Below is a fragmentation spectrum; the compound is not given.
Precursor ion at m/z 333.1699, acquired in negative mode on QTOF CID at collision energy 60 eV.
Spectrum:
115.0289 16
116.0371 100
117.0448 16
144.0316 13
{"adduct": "[M-H]-", "precursor_ion": "C20H21N4O-", "formula": "C20H22N4O", "rdbe": "12", "smiles": "O=C(NC(CN1CCCC1)c1ccccc1)c1c[nH]c2ncccc12"}
